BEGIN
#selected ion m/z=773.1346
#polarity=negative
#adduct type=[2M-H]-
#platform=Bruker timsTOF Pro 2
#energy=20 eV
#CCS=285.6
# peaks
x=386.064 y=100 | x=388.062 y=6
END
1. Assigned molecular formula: C18H17N3O3S2
